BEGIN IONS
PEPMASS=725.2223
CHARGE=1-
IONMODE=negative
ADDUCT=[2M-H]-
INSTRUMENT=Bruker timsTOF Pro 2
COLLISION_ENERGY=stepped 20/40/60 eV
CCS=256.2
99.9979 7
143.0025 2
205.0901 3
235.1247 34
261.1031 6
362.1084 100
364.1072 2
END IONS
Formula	C19H17N5OS
Smiles	O=C(NCC(c1ccccc1)c1c[nH]c2ccccc12)Nc1nncs1
